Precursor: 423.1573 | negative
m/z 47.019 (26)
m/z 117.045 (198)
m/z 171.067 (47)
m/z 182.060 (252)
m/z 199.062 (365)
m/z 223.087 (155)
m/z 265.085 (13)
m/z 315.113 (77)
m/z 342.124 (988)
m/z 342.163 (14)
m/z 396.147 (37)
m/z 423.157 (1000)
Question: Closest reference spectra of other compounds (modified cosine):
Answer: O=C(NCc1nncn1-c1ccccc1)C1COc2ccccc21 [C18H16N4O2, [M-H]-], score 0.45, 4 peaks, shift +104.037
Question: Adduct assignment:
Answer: [M-H]-
Question: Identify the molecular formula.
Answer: C24H20N6O2
Question: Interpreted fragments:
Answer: 223.087 C14H11N2O-, 199.062 C10H7N4O-, 171.067 C9H7N4-, 117.045 C7H5N2-
Question: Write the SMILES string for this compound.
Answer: Cc1ccc(-c2cc(C(=O)NCc3nncn3-c3ccccc3)c3c(C)noc3n2)cc1
Question: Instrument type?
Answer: Orbitrap ID-X
Question: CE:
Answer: NCE 20
